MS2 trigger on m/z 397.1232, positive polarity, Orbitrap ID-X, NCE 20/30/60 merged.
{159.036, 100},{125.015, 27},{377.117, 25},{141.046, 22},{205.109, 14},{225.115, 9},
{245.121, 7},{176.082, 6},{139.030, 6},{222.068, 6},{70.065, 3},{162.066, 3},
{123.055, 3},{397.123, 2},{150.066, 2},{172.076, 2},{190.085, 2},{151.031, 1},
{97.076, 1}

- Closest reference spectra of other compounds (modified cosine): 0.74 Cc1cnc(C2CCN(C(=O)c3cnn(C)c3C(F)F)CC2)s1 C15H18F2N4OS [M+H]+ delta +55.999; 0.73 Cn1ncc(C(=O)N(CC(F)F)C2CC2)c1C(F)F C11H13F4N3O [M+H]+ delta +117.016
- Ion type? [M+H]+
- MolecularFormula: C18H19ClF2N4O2
- Formula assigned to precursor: C18H20ClF2N4O2+
- Name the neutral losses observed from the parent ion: FH (hydrogen fluoride) to 377.117
- So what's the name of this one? 2-(4-chlorophenyl)-1-{4-[3-(difluoromethyl)-1-methyl-1H-pyrazole-4-carbonyl]piperazin-1-yl}ethan-1-one
- Tentative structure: Cn1cc(C(=O)N2CCN(C(=O)Cc3ccc(Cl)cc3)CC2)c(C(F)F)n1
